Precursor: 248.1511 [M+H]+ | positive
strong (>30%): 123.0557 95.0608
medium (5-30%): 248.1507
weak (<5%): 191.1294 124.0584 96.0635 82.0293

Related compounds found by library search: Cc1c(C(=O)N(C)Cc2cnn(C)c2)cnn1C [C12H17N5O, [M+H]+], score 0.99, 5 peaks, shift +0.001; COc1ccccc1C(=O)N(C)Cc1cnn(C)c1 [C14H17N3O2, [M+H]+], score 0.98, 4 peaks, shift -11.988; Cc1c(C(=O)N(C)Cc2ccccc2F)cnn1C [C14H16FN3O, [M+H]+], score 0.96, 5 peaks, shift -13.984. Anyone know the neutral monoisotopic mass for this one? 247.1433. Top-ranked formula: C12H17N5O. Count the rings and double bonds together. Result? 7. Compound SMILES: Cc1c(C(=O)N(C)Cc2nccn2C)cnn1C. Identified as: N,1,5-trimethyl-N-[(1-methyl-1H-imidazol-2-yl)methyl]-1H-pyrazole-4-carboxamide. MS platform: Bruker timsTOF Pro 2. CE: 20/40/60 eV combined. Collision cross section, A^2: 158.2.
